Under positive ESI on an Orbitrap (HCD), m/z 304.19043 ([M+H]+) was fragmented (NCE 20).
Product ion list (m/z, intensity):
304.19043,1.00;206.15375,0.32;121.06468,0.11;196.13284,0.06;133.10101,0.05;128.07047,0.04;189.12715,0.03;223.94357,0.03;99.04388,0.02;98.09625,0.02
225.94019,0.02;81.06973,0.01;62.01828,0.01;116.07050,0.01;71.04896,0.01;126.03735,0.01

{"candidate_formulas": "C18H25NO3 (-1.0 ppm), C13H26ClN5O (+1.9 ppm), C12H26N5O2P (+2.4 ppm), C11H25N7OS (-3.2 ppm), C13H25F4NO2 (+3.3 ppm); 9 CHNOPSFCl formulas within 5 ppm", "formula": "C18H25NO3", "groups": "amide, methoxy, benzene ring", "smiles": "c1cc(OC)ccc1C1CCCCN(C(=O)C2CCOC2)C1"}
